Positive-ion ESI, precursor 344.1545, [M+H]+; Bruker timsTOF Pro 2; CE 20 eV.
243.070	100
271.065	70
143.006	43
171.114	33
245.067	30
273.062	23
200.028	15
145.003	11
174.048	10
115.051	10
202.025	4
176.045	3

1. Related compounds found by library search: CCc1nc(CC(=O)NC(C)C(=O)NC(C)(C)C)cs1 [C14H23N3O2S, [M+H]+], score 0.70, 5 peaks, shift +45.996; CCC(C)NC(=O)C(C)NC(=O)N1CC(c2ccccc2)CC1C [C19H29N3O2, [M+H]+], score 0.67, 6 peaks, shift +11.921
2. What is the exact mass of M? 343.1463
3. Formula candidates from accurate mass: C12H24F2N3O4P (-0.1 ppm), C16H23ClFN3O2 (+2.7 ppm), C11H26ClN5O3S (+8.0 ppm); 50 CHNOPSFCl formulas within 10 ppm
4. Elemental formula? C16H23ClFN3O2
5. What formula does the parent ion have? C16H24ClFN3O2+
6. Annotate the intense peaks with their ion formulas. 271.065 C12H13ClFN2O2+, 243.070 C11H13ClFN2O+, 143.006 C7H5ClF+
7. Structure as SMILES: CCC(C)NC(=O)C(C)NC(=O)N(C)Cc1ccc(Cl)c(F)c1
